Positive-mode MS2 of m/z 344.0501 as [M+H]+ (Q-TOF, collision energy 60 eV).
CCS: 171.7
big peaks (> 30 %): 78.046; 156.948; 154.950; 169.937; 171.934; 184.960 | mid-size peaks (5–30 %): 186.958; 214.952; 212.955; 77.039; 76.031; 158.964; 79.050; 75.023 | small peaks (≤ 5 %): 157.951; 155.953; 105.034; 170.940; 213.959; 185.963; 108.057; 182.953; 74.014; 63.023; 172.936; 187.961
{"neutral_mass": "343.0419", "precursor_ion": "C14H19BrNO4+", "fragments": "169.937 C6H3BrO+; 154.950 C6H4Br+; 78.046 C6H6+", "diagnostic_ions": "105.034 = benzoyl; 77.039 = phenyl", "formula": "C14H18BrNO4", "rdbe": "6", "groups": "carboxylic acid, amide, methoxy, benzene ring, aryl bromide", "smiles": "COc1cc(C(=O)N(CCC(=O)O)C(C)C)ccc1Br"}
